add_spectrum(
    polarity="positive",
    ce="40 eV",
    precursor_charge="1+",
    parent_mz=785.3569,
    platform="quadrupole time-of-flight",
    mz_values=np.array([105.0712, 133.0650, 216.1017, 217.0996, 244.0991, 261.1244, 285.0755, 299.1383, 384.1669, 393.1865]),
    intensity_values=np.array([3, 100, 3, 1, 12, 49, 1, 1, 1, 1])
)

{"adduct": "[2M+H]+", "formula": "C23H24N2O4", "fragments": "261.1244 C14H17N2O3+, 244.0991 C14H14NO3+, 133.0650 C9H9O+, 105.0712 C8H9+", "smiles": "Cc1noc(C)c1COc1ccc(CC(=O)NC2CCOc3ccccc32)cc1"}
